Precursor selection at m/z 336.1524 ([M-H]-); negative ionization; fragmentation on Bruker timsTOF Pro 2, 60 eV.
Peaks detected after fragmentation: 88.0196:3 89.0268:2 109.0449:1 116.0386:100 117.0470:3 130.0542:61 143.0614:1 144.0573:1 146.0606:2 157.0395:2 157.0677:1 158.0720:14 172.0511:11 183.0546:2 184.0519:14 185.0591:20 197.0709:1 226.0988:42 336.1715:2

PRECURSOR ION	C20H19FN3O-
FRAGMENTS	226.0988 C13H12N3O-; 185.0591 C10H7N3O-; 184.0519 C10H6N3O-; 172.0511 C9H6N3O-; 158.0720 C9H8N3-
FORMULA	C20H20FN3O
GROUPS	amide, benzene ring, piperidine, pyrazole, aryl fluoride
SMILES	O=C(c1cccc2[nH]ncc12)N1CCC(Cc2cccc(F)c2)CC1
NAME	4-{4-[(3-fluorophenyl)methyl]piperidine-1-carbonyl}-1H-indazole
